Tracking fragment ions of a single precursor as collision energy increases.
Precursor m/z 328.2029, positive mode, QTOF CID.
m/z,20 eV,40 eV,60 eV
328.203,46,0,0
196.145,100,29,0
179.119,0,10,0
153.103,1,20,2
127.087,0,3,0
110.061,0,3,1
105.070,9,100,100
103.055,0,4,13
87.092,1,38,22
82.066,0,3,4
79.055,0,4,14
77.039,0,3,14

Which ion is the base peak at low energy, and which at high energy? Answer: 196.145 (C10H18N3O+) and 105.070 (C8H9+), respectively.
Adduct	[M+H]+
Fragments	196.145 C10H18N3O+; 179.119 C10H15N2O+; 153.103 C8H13N2O+; 105.070 C8H9+; 103.055 C8H7+; 87.092 C4H11N2+; 79.055 C6H7+; 77.039 C6H5+
Formula	C19H25N3O2
Smiles	Cc1ccc(CC(=O)N2CCN(C(=O)CC(C)(C)C#N)CC2)cc1
Name	2,2-dimethyl-4-{4-[2-(4-methylphenyl)acetyl]piperazin-1-yl}-4-oxobutanenitrile
